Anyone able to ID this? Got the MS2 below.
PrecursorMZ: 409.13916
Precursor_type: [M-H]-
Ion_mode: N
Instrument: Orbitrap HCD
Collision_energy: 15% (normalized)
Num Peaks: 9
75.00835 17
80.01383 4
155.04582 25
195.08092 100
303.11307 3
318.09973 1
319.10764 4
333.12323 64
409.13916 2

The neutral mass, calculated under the [M-H]- assumption, is 409.13916 + 1.0073 = 410.1464 Da.
There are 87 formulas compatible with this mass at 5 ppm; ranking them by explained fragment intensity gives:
C15H19FN8O5 +0.5 ppm, 100%
C16H23N6O5P -0.8 ppm, 100%
C17H23ClN6O4 -1.2 ppm, 100%
C14H26N4O8S -1.7 ppm, 100%
C22H22N2O6 -3.3 ppm, 100%
Parsimony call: C22H22N2O6 (-3.3 ppm, RDBE 13) beats C15H19FN8O5, which covers the fragments equally but needs more heteroatom kinds.
How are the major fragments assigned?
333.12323 C20H17N2O3-, loss of C2H4O3
319.10764 C19H15N2O3-, loss of C3H6O3
195.08092 C14H11O-, loss of C8H10N2O5
155.04582 C6H7N2O3-, loss of C16H14O3
75.00835 C2H3O3-, loss of C20H18N2O3
Interpreted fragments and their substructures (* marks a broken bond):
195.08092 *C(OC)(c1ccccc1)c1ccccc1
155.04582 *Oc1nc(OC)cc(OC)n1
75.00835 *OC(*)C(=O)O
Compound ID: Darusentan; molecular formula C22H22N2O6; SMILES COc1cc(OC)nc(OC(C(=O)O)C(OC)(c2ccccc2)c2ccccc2)n1
Into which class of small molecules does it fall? Benzene and substituted derivatives / Diphenylmethanes
